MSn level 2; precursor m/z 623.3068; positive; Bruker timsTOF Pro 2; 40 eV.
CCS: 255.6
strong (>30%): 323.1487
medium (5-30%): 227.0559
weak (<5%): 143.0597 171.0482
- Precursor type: [2M+Na]+
- Deduce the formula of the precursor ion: C32H40N8NaO4+
- Assign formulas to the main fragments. 323.1487 C16H20N4NaO2+; 227.0559 C11H7N4O2+
- Neutral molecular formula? C16H20N4O2
- Notes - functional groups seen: ester, pyridine
- Which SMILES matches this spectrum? O=C(OCC1CCCCC1)c1cn(Cc2cccnc2)nn1
